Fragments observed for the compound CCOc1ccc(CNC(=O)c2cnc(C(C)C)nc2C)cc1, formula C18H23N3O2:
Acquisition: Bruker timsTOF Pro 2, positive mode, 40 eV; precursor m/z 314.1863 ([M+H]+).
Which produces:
[163.087, 7] "C9H11N2O+"
[135.081, 15] "C9H11O+"
[107.050, 100] "C7H7O+"
[94.029, 5]
[77.039, 3] "C6H5+"
CCS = 187.2
